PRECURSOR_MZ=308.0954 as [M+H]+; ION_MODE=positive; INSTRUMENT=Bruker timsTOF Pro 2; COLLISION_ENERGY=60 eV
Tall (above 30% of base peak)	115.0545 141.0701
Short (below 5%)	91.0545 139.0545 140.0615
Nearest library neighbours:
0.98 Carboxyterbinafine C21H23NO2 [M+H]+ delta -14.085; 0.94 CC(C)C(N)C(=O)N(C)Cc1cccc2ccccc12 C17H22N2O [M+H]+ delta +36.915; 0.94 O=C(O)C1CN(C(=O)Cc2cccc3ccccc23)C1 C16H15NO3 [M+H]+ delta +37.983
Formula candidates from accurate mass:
C13H11F2N5O2 (+0.1 ppm), C15H17NO4S (+1.0 ppm), C17H19Cl2N (-4.3 ppm), C13H20ClFNO2P (-7.5 ppm), C11H13N7O2S (+9.7 ppm); 47 CHNOPSFCl formulas within 10 ppm
Identify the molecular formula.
C15H17NO4S
Major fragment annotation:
141.0701 C11H9+
Suggested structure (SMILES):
Cc1ccc2cc(S(=O)(=O)N(C)C(C)C(=O)O)ccc2c1
